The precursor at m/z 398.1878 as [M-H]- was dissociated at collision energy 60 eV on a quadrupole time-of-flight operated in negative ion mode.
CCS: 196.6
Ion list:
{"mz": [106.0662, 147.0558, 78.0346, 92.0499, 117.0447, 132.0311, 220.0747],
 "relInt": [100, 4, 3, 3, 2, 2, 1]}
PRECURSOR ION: C25H24N3O2-
FRAGMENTS: 147.0558 C8H7N2O-, 106.0662 C7H8N-, 78.0346 C5H4N-
FORMULA: C25H25N3O2
SMILES: COc1ccc(-c2[nH]c3ccccc3c2CCC(=O)N(C)Cc2cccnc2)cc1
